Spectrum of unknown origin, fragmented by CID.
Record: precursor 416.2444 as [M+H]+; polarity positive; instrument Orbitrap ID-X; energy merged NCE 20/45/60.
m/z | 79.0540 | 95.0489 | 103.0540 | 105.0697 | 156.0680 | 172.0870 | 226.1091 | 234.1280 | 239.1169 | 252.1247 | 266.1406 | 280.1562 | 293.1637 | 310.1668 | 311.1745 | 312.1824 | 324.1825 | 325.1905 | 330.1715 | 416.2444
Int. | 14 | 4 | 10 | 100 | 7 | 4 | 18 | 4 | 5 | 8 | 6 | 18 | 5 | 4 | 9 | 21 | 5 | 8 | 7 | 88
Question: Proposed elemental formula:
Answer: C25H29N5O
Question: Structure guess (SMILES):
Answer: COCC1CCN(c2nnc(-c3cn(C)c4ccccc34)n2CCc2ccccc2)C1
